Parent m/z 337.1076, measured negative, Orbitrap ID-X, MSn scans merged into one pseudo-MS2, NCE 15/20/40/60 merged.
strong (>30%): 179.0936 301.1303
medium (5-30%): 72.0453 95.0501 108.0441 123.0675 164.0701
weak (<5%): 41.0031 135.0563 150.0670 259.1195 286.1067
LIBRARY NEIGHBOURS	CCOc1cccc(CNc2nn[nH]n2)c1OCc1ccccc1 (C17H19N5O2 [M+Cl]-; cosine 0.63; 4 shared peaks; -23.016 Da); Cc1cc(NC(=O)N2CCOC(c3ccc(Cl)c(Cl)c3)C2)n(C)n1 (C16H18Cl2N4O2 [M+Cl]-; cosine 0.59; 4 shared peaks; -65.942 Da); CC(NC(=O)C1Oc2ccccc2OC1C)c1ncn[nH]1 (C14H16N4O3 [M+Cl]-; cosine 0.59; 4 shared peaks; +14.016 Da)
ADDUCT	[M+Cl]-
CANDIDATE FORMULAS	C15H18N4O3 (+1.0 ppm), C11H23FO8 (+1.7 ppm), C13H20F2N4S (+1.7 ppm), C12H22ClF3N2O (+3.1 ppm), C11H22F3N2O2P (+3.6 ppm); 16 CHNOPSFCl formulas within 5 ppm
FORMULA	C15H18N4O3
FRAGMENTS	301.1303 C15H17N4O3-, 179.0936 C8H11N4O-, 123.0675 C5H7N4-, 108.0441 C4H4N4-, 95.0501 C6H7O-
NEUTRAL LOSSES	ClH (hydrogen chloride) to 301.1303
RDBE	9
SMILES	Cc1cc(C(=O)Nc2nn(C)c3c2CC(C)C(=O)N3)c(C)o1
